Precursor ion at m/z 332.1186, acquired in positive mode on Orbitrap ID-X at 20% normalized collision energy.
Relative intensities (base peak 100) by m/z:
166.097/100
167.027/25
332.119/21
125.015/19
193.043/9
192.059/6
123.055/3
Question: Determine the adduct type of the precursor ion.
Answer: [M+H]+
Question: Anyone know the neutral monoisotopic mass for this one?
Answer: 331.1103
Question: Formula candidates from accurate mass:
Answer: C10H21NO11 (-0.4 ppm), C10H20F2N3O5P (+1.4 ppm), C12H15F6N3O (-1.8 ppm), C20H14FN3O (-2.3 ppm), C15H17N5O2S (+3.1 ppm); 30 CHNOPSFCl formulas within 5 ppm
Question: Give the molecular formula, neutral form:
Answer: C15H17N5O2S
Question: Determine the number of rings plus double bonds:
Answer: 10
Question: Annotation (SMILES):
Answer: C(CNC(=O)c1ccnn1CC)n1c(C)nc2sccc2c1=O
